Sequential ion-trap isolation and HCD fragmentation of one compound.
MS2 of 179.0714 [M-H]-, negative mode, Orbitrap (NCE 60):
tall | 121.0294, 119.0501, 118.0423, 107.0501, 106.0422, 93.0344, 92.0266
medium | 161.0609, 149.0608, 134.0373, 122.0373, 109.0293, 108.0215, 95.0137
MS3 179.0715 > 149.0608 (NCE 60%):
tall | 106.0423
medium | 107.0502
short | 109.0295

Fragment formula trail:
C10H11O3- -(CH2O)-> C9H9O2-
Deduce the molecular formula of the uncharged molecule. C10H12O3. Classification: Carbonyl compounds. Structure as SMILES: CC(=O)c1ccc(O)c(CCO)c1.
